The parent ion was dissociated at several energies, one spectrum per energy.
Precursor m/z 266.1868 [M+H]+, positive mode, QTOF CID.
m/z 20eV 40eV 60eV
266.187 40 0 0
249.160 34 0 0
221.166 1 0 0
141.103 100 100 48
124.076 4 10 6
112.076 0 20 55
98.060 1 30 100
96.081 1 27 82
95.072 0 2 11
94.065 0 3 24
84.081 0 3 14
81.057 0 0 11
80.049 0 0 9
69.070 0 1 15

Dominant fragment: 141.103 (C7H13N2O+) at low energy, 98.060 (C5H8NO+) at high energy.
1. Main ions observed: 249.160 C14H21N2O2+; 141.103 C7H13N2O+; 112.076 C6H10NO+; 98.060 C5H8NO+; 96.081 C6H10N+; 95.072 C6H9N+; 94.065 C6H8N+; 84.081 C5H10N+
2. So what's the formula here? C14H23N3O2
3. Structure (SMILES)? C=CCN(CC=C)C(=O)CN1CCC(C(N)=O)CC1
